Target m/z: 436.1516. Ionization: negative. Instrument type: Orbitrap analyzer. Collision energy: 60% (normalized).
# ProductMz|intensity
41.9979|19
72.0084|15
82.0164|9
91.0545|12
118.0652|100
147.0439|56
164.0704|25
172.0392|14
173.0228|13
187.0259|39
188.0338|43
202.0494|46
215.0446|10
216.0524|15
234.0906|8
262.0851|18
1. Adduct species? [M-H]-
2. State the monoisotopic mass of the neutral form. 437.1587
3. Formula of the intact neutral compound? C23H23N3O6
4. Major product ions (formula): 41.9979 CNO-
5. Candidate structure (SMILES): COc1ccc(-c2ccc(=O)n(CC(=O)NC(Cc3ccccc3)C(=O)O)n2)cc1OC
